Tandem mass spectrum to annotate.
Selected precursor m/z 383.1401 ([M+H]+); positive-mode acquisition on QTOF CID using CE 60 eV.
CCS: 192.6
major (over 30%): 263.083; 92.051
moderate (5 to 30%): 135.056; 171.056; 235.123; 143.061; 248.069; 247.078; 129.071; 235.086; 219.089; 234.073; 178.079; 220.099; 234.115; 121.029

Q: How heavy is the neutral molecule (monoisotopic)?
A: 382.1317
Q: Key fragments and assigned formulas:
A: 263.083 C16H11N2O2+, 247.078 C17H11O2+, 235.086 C15H11N2O+, 135.056 C7H7N2O+, 92.051 C6H6N+
Q: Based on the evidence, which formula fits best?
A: C24H18N2O3
Q: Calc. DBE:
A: 17
Q: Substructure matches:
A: lactam; benzene ring; pyridine
Q: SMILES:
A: Cc1ccc(C2c3c(oc4ccccc4c3=O)C(=O)N2c2ccc(C)cn2)cc1
Q: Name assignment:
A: 1-(4-methylphenyl)-2-(5-methylpyridin-2-yl)-1H,2H,3H,9H-chromeno[2,3-c]pyrrole-3,9-dione
